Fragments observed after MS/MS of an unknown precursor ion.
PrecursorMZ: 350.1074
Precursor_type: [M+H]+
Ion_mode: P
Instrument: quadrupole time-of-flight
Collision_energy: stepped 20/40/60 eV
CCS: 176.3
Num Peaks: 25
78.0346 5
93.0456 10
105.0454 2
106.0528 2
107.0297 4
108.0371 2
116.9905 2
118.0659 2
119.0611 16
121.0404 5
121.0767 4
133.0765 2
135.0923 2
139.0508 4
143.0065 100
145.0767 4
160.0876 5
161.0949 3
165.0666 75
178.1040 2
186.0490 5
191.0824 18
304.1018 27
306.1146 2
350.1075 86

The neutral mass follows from [M+H]+ as 350.1074 - 1.0073 = 349.1001 Da.
85 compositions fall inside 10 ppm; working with C17H17ClFN3O2 (+2.3 ppm; RDBE 10).
Product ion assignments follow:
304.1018 C16H16ClFN3+, loss of formic acid (or H2O + CO) (CH2O2)
191.0824 C10H11N2O2+, loss of C7H7ClFN
186.0490 C9H10ClFN+, loss of C8H8N2O2
165.0666 C8H9N2O2+, loss of C9H9ClFN
143.0065 C7H5ClF+, loss of C10H13N3O2
Which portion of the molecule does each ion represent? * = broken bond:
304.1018 *c1cccc(N2CCN(Cc3c(F)cccc3Cl)CC2)n1
191.0824 *CCN(CC*)c1cccc(C(=O)O)n1
143.0065 *Cc1c(F)cccc1Cl
The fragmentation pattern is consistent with O=C(O)c1cccc(N2CCN(Cc3c(F)cccc3Cl)CC2)n1, formula C17H17ClFN3O2.
